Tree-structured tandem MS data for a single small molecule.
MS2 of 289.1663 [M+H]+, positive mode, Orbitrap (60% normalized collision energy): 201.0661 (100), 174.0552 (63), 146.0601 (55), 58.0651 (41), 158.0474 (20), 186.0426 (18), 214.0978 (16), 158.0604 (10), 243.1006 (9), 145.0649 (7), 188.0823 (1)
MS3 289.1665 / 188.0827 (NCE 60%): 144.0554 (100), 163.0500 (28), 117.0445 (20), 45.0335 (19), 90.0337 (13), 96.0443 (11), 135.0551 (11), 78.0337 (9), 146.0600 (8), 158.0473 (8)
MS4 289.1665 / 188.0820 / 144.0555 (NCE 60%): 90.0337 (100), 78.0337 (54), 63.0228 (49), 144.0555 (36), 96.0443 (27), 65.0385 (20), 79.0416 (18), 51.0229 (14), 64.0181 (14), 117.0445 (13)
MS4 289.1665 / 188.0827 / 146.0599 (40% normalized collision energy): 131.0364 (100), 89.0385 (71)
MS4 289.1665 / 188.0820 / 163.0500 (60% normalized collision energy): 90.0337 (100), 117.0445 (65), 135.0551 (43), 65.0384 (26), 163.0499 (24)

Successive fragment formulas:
C15H21N4O2+, minus C5H11NO gives C10H10N3O+, minus C2H4O gives C8H6N3+
C15H21N4O2+, minus C5H11NO gives C10H10N3O+, minus CH2N2 gives C9H8NO+
Based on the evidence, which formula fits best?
C15H20N4O2
Resolved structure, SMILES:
CNCCN(C)C(=O)c1cn[nH]c1-c1ccc(OC)cc1
